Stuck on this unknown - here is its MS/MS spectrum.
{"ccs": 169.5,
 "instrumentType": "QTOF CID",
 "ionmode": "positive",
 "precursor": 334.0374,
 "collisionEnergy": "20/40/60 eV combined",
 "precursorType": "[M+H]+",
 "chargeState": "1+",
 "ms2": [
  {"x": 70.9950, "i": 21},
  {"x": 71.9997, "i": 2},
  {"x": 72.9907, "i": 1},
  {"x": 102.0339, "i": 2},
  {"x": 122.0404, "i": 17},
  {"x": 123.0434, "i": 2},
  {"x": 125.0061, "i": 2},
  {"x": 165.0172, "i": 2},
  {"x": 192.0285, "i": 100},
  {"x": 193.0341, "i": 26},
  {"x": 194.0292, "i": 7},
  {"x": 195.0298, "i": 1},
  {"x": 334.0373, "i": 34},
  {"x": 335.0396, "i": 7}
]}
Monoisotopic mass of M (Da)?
333.0293
The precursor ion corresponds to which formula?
C16H13FNO2S2+
Assign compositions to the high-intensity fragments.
192.0285 C10H7FNS+
What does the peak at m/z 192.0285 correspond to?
C10H7FNS+
Neutral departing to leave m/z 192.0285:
C6H6O2S
What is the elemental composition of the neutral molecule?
C16H12FNO2S2
Ring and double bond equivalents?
11
Functional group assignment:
sulfone; benzene ring; thiazole; aryl fluoride
Please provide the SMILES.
O=S(=O)(Cc1csc(-c2ccccc2F)n1)c1ccccc1
